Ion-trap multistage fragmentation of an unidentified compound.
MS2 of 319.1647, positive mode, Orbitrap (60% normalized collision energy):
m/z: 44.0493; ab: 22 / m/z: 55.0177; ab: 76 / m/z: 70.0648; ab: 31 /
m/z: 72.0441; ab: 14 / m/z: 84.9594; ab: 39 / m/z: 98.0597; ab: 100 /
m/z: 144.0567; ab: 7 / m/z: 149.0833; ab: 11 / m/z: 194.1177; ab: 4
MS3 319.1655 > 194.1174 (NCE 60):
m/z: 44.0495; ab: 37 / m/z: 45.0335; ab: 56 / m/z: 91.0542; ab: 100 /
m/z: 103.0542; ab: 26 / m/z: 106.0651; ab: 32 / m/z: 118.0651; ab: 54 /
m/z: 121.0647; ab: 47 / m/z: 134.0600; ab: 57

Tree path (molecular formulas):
C17H23N2O4+ -(C6H7NO2)-> C11H16NO2+
1. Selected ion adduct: [M+H]+
2. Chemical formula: C17H22N2O4
3. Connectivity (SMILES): COc1cccc(C2CN(C(=O)C3CCCC(=O)N3)CCO2)c1
